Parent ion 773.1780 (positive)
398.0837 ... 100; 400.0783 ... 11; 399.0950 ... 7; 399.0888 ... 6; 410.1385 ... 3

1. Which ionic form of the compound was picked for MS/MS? [2M+Na]+
2. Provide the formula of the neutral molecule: C19H16ClF2N3O
3. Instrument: Bruker timsTOF Pro 2
4. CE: 20/40/60 eV combined
5. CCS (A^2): 271.7
